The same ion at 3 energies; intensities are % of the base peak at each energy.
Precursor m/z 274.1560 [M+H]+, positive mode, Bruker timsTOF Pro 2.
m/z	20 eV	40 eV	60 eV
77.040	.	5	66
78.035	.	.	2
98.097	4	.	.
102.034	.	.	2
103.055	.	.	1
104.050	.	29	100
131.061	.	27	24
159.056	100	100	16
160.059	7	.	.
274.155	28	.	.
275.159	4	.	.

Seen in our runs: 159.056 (C9H7N2O+) tops the low-energy scan, 104.050 (C7H6N+) tops the high-energy scan.
fragments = 159.056 C9H7N2O+, 131.061 C8H7N2+, 104.050 C7H6N+, 77.040 C6H5+
formula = C15H19N3O2
smiles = Cc1cc(C(=O)N2CCC(CO)CC2)c2n[nH]cc2c1
